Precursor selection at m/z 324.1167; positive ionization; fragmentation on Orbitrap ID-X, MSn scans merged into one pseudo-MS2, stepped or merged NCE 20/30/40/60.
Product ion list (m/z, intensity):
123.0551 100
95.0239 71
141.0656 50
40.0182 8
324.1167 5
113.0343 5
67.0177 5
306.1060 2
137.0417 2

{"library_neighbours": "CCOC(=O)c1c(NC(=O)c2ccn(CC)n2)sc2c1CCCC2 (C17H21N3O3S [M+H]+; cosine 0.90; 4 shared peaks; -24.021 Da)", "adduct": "[M+H]+", "candidate_formulas": "C18H17N3OS (+0.6 ppm), C15H18FN3O2S (-2.9 ppm), C7H17ClF3N7O2 (+3.1 ppm); 27 CHNOPSFCl formulas within 5 ppm", "formula": "C18H17N3OS", "fragments": "123.0551 C6H7N2O+, 95.0239 C4H3N2O+", "smiles": "CCn1ccc(C(=O)Nc2ccccc2Sc2ccccc2)n1"}
